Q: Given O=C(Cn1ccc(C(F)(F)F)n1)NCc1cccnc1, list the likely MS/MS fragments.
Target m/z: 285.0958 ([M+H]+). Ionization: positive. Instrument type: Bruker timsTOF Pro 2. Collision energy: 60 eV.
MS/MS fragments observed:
M/Z:
65.039; 77.020; 79.041; 80.049; 92.050; 93.058; 107.060; 119.061; 121.076; 131.042; 135.056; 149.032
height:
0.32; 0.06; 0.05; 0.10; 1.00; 0.75; 0.10; 0.08; 0.04; 0.05; 0.16; 0.05
label:
-; -; -; C5H6N+; C6H6N+; -; C6H7N2+; C7H7N2+; C7H9N2+; C5H5F2N2+; C7H7N2O+; C5H4F3N2+
